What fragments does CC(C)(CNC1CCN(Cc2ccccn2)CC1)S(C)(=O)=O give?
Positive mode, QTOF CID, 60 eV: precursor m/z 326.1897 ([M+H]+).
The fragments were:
Abundant [> 30 %]	92.0502
Less abundant [5–30 %]	65.0388 / 68.0500 / 82.0658 / 83.0732 / 117.0582 / 118.0648 / 121.0770 / 132.0792 / 144.0811
